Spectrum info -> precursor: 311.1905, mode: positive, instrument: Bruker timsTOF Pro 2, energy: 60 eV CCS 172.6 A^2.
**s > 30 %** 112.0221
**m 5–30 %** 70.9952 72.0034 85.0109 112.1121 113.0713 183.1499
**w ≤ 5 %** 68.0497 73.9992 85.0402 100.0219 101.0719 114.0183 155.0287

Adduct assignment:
[M+H]+
Which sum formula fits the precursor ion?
C15H27N4OS+
What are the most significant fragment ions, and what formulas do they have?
183.1499 C10H19N2O+; 113.0713 C5H9N2O+; 112.1121 C7H14N+; 112.0221 C5H6NS+; 101.0719 C4H9N2O+
Molecular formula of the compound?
C15H26N4OS
What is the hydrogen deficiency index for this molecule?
5
Which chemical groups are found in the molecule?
tertiary amine, urea, piperidine, thiazole
State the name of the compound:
3-[(4-methyl-1,3-thiazol-2-yl)methyl]-1-[3-(2-methylpiperidin-1-yl)propyl]urea
Compound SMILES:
C(CCN1CCCCC1C)NC(=O)NCc1nc(C)cs1
